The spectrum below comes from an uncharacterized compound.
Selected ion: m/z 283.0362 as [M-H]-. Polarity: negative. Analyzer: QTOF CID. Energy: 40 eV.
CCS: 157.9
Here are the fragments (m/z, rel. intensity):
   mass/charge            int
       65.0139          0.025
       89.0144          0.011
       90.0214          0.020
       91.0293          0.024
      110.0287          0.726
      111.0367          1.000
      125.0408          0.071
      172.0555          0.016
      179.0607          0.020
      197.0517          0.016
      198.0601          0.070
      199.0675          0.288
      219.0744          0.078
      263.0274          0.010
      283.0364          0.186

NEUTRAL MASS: 284.0431
PRECURSOR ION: C12H9F2N2O2S-
FRAGMENTS: 111.0367 C5H4FN2-
FORMULA: C12H10F2N2O2S
RDBE: 8
GROUPS: aniline nitrogen; sulfonamide; benzene ring; pyridine; aryl fluoride
SMILES: Cc1cc(S(=O)(=O)Nc2ccncc2F)ccc1F
